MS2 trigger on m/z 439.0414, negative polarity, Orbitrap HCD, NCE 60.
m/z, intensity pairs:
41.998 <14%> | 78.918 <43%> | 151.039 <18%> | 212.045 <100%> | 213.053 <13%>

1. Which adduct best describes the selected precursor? [M-H]-
2. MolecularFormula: C20H17BrN4O3
3. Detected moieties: amide; methoxy; benzene ring; aryl bromide
4. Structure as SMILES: COc1ccc(C(=O)Nc2nccnc2C(=O)NCc2ccc(Br)cc2)cc1
5. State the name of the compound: N-[(4-BROMOPHENYL)METHYL]-3-(4-METHOXYBENZAMIDO)PYRAZINE-2-CARBOXAMIDE
